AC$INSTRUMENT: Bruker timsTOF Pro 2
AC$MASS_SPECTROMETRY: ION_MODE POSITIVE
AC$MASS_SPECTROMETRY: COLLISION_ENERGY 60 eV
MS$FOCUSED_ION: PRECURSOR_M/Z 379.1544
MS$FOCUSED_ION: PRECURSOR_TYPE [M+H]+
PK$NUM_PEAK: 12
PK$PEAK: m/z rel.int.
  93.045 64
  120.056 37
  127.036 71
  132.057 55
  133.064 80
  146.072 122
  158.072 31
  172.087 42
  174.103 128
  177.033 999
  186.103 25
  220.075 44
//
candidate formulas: C19H18F4N4 (+1.0 ppm), C11H25F2N4O6P (-2.3 ppm), C10H28FN6O2PS2 (+9.1 ppm); 118 CHNOPSFCl formulas within 10 ppm
formula: C19H18F4N4
fragments: 177.033 C8H5F4+; 174.103 C10H12N3+; 146.072 C8H8N3+; 133.064 C7H7N3+; 127.036 C7H5F2+
rdbe: 11
smiles: Fc1cc(CN2CCCC(c3nnc4ccccn34)C2)cc(C(F)(F)F)c1
